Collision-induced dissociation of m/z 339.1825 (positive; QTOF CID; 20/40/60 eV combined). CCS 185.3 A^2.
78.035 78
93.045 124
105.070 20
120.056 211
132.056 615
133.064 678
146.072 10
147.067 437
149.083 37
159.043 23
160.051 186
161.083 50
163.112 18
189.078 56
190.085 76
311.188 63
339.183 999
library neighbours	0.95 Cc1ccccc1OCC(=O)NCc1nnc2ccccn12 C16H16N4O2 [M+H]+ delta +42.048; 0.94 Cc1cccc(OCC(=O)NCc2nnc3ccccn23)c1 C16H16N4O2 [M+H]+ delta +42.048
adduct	[M+H]+
neutral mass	338.1743
formula	C19H22N4O2
groups	amide; benzene ring; pyridine
name	2-[2-methyl-5-(propan-2-yl)phenoxy]-N-({[1,2,4]triazolo[4,3-a]pyridin-3-yl}methyl)acetamide
smiles	Cc1ccc(C(C)C)cc1OCC(=O)NCc1nnc2ccccn12
